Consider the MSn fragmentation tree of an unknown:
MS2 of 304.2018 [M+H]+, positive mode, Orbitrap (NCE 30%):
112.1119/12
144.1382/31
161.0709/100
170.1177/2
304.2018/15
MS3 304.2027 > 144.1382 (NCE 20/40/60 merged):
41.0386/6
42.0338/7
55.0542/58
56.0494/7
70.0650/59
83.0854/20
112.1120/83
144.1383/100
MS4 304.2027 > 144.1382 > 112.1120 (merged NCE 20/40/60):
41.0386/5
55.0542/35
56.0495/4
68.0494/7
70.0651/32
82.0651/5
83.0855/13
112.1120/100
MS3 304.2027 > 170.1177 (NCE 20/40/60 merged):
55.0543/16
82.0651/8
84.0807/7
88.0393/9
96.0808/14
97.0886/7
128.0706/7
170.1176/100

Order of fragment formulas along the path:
C17H26N3O2+ -(C9H8N2O)-> C8H18NO+ -(CH4O)-> C7H14N+
C17H26N3O2+ -(C8H10N2)-> C9H16NO2+
formula	C17H25N3O2
smiles	COC1CCN(C(=O)Nc2cccc(C3CC3)n2)CC1(C)C
